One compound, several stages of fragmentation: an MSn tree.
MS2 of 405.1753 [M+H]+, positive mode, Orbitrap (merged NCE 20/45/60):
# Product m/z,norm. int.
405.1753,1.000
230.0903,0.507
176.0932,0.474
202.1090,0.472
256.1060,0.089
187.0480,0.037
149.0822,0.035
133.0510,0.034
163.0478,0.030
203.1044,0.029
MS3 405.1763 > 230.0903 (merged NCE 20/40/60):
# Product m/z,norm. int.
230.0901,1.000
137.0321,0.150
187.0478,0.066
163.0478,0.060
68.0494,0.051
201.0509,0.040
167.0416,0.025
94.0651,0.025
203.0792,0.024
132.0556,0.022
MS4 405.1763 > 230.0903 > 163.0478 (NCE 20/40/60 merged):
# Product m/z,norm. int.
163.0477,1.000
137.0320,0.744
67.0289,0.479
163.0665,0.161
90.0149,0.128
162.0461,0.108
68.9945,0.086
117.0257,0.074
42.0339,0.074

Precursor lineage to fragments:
C18H20F3N8+ -(C8H9N5)-> C10H11F3N3+
- Composition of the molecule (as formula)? C18H19F3N8
- Structure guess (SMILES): C1CN(c2ncnc3c2ncn3C)CCN1c1cc(C(F)(F)F)nc(C2CC2)n1
